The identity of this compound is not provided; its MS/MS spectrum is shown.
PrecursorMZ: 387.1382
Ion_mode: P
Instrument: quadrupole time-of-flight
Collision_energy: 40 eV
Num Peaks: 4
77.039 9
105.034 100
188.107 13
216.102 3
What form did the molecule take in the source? [M+H]+. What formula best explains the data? C20H22N2O4S. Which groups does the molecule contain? amide, sulfone, benzene ring, piperidine. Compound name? 1-benzoyl-N-(2-methanesulfonylphenyl)piperidine-3-carboxamide. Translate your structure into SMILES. CS(=O)(=O)c1ccccc1NC(=O)C1CCCN(C(=O)c2ccccc2)C1.
